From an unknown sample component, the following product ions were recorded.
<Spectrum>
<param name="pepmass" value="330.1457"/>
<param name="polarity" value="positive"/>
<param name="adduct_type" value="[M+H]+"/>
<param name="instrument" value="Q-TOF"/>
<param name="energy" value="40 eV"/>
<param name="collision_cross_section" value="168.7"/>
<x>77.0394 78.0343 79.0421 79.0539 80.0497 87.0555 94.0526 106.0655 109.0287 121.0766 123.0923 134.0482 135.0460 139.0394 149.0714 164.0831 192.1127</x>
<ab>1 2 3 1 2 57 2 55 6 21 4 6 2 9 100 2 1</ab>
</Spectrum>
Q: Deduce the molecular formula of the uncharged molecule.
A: C17H19N3O4
Q: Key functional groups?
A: urea, benzene ring, pyridine
Q: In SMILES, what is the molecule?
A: CC(NC(=O)NCCOc1ccc2c(c1)OCO2)c1cccnc1
Q: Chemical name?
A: 3-[2-(1,3-dioxaindan-5-yloxy)ethyl]-1-[1-(pyridin-3-yl)ethyl]urea
